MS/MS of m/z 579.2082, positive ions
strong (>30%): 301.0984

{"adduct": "[2M+Na]+", "formula": "C14H18N2O2S", "precursor_ion": "C28H36N4NaO4S2+", "instrument": "Bruker timsTOF Pro 2", "collision_energy": "20 eV", "ccs": "244.4"}
